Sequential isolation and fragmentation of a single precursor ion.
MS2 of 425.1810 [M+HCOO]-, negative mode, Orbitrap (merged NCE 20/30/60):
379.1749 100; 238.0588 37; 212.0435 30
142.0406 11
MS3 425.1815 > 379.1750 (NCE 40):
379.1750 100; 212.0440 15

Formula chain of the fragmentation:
C20H24F3N4O3- -(CH2O2)-> C19H22F3N4O-
- Formula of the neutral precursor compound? C19H23F3N4O
- Elucidated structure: FC(F)(F)c1nc(NC2CCN(CC3CCCO3)CC2)c2ccccc2n1
